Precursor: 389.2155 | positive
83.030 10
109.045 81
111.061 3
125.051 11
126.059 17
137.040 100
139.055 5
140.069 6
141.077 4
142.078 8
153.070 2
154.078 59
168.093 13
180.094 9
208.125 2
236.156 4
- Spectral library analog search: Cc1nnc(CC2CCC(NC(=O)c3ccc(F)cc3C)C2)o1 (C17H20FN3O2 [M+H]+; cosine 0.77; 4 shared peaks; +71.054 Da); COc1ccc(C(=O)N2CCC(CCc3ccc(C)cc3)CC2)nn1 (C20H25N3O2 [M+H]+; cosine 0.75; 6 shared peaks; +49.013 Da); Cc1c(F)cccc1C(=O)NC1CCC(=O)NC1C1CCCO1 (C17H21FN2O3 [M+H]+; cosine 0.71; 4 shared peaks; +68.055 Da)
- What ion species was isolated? [M+H]+
- If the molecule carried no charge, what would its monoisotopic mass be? 388.2075
- Determine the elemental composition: C21H26F2N4O
- Can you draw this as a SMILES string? CCc1ncnc(N2CCC(C(C)NC(=O)c3ccc(F)c(C)c3)CC2)c1F
- Proper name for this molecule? N-[(1R)-1-[1-(6-ethyl-5-fluoropyrimidin-4-yl)piperidin-4-yl]ethyl]-4-fluoro-3-methylbenzamide
- MS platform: Bruker timsTOF Pro 2
- Collision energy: 60 eV
- CCS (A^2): 195.3
